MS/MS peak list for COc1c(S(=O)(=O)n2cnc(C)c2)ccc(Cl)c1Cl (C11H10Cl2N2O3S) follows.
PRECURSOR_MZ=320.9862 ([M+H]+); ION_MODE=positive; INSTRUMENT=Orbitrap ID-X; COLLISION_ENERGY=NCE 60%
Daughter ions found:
190.966|999,
172.967|259,
162.971|78 "C6H5Cl2O+",
159.948|638 "C6H2Cl2O+",
146.976|40 "C6H5Cl2+",
140.974|803,
140.002|100,
139.006|921,
129.010|599,
112.979|329,
112.007|437 "C6H5Cl+",
111.044|51,
111.000|176 "C6H4Cl+",
84.984|41,
75.023|177,
62.963|303
